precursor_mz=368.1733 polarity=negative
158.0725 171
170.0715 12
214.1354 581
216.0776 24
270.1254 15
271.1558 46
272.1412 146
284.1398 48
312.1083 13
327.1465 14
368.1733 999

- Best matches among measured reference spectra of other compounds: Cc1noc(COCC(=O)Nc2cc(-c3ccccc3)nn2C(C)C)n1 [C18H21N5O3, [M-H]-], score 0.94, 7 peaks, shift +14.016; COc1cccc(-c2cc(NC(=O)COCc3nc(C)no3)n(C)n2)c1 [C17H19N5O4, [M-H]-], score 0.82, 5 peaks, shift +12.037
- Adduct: [M-H]-
- neutral_monoisotopic_mass: 369.1801
- Candidate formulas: C19H23N5O3 (+1.3 ppm), C11H24F5N5O3 (+1.7 ppm), C19H28FNO3S (+8.6 ppm), C11H24FN7O6 (+9.1 ppm), C24H23N3O (-9.6 ppm); 52 CHNOPSFCl formulas within 10 ppm
- Proposed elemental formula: C19H23N5O3
- Main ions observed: 284.1398 C16H18N3O2-; 272.1412 C15H18N3O2-; 214.1354 C13H16N3-; 158.0725 C9H8N3-
- Resolved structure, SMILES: c1(-c2cc(NC(=O)COCc3nc(C)no3)n(C(C)(C)C)n2)ccccc1
- Instrument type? Bruker timsTOF Pro 2
- Energy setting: 20 eV
- Collision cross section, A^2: 213.1
